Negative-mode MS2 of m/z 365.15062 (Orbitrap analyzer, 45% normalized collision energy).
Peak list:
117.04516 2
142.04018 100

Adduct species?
[M-H]-
Identify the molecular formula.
C22H18N6
What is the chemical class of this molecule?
Benzonitriles
Please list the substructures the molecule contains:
aniline nitrogen, nitrile, benzene ring, pyrimidine
Candidate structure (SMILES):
C(#N)c1ccc(Nc2nccc(Nc3c(C)cc(C=CC#N)cc3C)n2)cc1
Chemical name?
Rilpivirine
